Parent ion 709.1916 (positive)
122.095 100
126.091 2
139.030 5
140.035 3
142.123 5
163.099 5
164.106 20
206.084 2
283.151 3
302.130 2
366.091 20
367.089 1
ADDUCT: [2M+Na]+
FORMULA: C16H22ClNO3S
FRAGMENTS: 164.106 C8H15NNaO+, 142.123 C8H16NO+, 122.095 C6H13NNa+
SMILES: CC(c1ccc(Cl)cc1)S(=O)(=O)CC(=O)N1CCCC1(C)C
INSTRUMENT: Bruker timsTOF Pro 2
COLLISION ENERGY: 60 eV
CCS: 259.8
